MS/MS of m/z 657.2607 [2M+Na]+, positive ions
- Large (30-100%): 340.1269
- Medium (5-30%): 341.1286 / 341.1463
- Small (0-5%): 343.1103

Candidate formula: C14H18F3N3O2. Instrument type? Bruker timsTOF Pro 2. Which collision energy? 40 eV. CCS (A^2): 225.4.
